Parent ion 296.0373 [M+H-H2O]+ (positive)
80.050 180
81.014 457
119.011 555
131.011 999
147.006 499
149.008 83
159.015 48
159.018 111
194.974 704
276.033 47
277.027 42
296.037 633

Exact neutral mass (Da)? 313.0396. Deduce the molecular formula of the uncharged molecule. C11H11F4NO3S. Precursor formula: C11H10F4NO2S+. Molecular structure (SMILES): Fc1cc(F)c(S(=O)(=O)N2CC(F)CC2CO)cc1F. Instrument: Bruker timsTOF Pro 2. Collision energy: stepped 20/40/60 eV. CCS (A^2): 150.2.
